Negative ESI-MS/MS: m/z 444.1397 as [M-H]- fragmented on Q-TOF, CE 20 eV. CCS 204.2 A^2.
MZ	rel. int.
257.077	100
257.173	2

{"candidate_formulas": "C18H29ClN5O2PS (+0.4 ppm), C22H24FN3O4S (-0.4 ppm), C15H26F6NO5P (+3.8 ppm), C14H23N9O6S (-5.0 ppm); 219 CHNOPSFCl formulas within 10 ppm", "formula": "C22H24FN3O4S", "fragments": "257.077 C11H14FN2O2S-", "smiles": "c1cc(S(=O)(=O)NC2CCN(C3CC(=O)N(Cc4ccccc4)C3=O)CC2)ccc1F"}
